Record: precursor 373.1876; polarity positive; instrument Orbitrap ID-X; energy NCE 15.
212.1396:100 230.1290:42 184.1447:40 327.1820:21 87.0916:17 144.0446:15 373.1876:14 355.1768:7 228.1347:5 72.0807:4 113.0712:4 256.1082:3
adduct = [M+H]+
formula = C19H24N4O4
fragments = 327.1820 C18H23N4O2+, 230.1290 C13H16N3O+, 212.1396 C10H18N3O2+, 184.1447 C9H18N3O+, 87.0916 C4H11N2+
smiles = CC(C)C(NC(=O)N1CCN(C(=O)c2cc3ccccc3[nH]2)CC1)C(=O)O
